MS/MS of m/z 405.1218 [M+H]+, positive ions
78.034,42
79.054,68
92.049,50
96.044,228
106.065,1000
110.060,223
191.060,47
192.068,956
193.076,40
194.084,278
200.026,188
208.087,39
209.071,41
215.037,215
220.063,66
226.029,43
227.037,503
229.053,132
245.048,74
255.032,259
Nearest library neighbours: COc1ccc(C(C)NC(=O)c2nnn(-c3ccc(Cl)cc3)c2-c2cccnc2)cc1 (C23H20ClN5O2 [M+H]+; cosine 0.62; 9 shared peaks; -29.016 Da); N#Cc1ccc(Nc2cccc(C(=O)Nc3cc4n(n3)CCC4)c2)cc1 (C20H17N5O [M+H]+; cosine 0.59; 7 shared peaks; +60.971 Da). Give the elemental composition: C21H17ClN6O. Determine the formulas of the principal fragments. 106.065 C7H8N+, 92.049 C6H6N+, 79.054 C6H7+. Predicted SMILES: c1ccc(Cl)c(-n2nnc(C(=O)NC(C)c3cccnc3)c2-c2ccccn2)c1. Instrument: Orbitrap ID-X. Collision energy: 60% (normalized).
